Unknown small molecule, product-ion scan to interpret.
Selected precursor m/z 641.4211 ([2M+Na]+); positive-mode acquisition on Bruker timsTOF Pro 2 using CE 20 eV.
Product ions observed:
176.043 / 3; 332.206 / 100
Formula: C15H27N5O2
Groups: methoxy, tertiary amine, urea, pyrrolidine, pyrazole
Smiles: COc1cc(NC(=O)NCC2CCN(C(C)(C)C)C2)nn1C
